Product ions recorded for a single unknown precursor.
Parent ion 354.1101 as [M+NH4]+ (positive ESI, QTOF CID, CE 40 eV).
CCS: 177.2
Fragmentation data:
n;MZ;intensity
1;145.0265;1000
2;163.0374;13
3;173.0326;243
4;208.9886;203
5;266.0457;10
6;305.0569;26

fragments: 208.9886 C7H4F3O2S+, 145.0265 C7H4F3+
formula: C13H15F3N2O3S
rdbe: 6
groups: methoxy; nitrile; sulfonamide; benzene ring; trifluoromethyl
smiles: COCCN(CCC#N)S(=O)(=O)c1ccc(C(F)(F)F)cc1
